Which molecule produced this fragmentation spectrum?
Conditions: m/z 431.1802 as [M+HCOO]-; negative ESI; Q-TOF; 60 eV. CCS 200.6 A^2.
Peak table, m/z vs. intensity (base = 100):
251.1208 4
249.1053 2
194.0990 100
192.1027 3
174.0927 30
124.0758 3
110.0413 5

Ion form [M+HCOO]-; neutral M computed as 431.1802 - 44.9982 = 386.1820.
Mass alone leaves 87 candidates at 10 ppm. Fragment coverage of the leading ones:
C19H25F3N2O3 +0.7 ppm, 100%
C25H26N2S +0.8 ppm, 100%
C14H23FN8O4 -1.6 ppm, 100%
C15H24F2N8S +1.9 ppm, 100%
C22H24F2N2O2 +3.7 ppm, 100%
C19H25F3N2O3 and C25H26N2S explain the fragments about equally well. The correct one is C19H25F3N2O3 (+0.7 ppm, RDBE 7).
Annotated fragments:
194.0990 C11H13FNO-, loss of C9H13F2NO4
174.0927 C11H12NO-, loss of C9H14F3NO4
124.0758 C7H10NO-, loss of C13H16F3NO4
110.0413 C6H5FN-, loss of C14H21F2NO5
Substructures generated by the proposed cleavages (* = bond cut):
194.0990 *c1cc(NC(=O)C(C)(C)C)ccc1F
174.0927 *c1ccc(NC(=O)C(C)(C)C)cc1*
110.0413 *Nc1ccc(F)c(*)c1
With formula C19H25F3N2O3, the structure that explains the spectrum is FC1(F)CCC(O)(CNC(=O)c2cc(NC(=O)C(C)(C)C)ccc2F)CC1.
